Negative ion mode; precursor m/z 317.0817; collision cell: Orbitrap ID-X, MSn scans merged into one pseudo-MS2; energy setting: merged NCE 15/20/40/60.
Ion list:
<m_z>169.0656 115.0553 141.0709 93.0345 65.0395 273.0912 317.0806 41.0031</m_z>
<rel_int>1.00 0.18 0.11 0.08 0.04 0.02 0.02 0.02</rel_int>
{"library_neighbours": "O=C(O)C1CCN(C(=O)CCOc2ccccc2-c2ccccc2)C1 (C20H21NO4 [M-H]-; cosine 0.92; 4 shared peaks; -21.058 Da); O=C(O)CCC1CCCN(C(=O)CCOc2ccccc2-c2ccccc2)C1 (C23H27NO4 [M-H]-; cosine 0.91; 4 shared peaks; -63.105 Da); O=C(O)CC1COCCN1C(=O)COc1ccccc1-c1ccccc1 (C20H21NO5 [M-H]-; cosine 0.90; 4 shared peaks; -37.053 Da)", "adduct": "[M-H]-", "candidate_formulas": "C12H24ClFO2S2 (-0.2 ppm), C20H14O4 (-0.7 ppm), C14H15N4O3P (+2.5 ppm); 40 CHNOPSFCl formulas within 5 ppm", "formula": "C20H14O4", "fragments": "169.0656 C12H9O-, 141.0709 C11H9-, 93.0345 C6H5O-, 65.0395 C5H5-", "smiles": "O=C(O)c1ccccc1C(=O)c1ccc(O)c(-c2ccccc2)c1", "name": "Fendizoic acid"}
